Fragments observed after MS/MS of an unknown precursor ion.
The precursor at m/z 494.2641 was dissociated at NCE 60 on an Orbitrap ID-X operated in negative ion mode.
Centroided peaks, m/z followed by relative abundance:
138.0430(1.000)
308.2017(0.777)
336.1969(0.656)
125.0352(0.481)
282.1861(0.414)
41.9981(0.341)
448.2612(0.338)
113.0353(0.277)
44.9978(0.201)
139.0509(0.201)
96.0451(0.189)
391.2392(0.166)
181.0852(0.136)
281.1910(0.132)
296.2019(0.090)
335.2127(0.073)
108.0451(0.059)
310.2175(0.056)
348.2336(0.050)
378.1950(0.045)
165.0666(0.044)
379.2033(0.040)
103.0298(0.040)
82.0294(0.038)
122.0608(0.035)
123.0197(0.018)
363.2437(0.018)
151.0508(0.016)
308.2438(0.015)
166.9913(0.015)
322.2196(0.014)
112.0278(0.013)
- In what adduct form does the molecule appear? [M+HCOO]-
- Give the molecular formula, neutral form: C27H35N3O3
- Suggested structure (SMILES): Cc1ccc(C23CC4CC(CC(C(=O)N5CCC6(CC5)NC(=O)N(C)C6=O)(C4)C2)C3)cc1C
